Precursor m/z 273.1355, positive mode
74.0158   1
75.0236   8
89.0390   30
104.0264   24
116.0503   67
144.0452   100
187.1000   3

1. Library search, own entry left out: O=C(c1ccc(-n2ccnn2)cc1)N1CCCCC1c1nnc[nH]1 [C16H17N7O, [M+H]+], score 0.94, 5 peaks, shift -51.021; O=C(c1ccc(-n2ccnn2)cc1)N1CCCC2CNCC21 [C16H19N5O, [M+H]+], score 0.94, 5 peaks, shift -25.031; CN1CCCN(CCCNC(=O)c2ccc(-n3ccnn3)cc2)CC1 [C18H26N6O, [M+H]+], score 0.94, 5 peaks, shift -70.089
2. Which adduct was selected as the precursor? [M+H]+
3. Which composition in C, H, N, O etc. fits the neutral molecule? C14H16N4O2
4. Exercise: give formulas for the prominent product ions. 144.0452 C9H6NO+, 116.0503 C8H6N+, 89.0390 C7H5+, 75.0236 C6H3+
5. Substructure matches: amide; alcohol; benzene ring; pyrrolidine
6. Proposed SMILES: n1ccn(-c2ccc(C(=O)N3CCCC3CO)cc2)n1
7. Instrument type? Bruker timsTOF Pro 2
8. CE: 40 eV
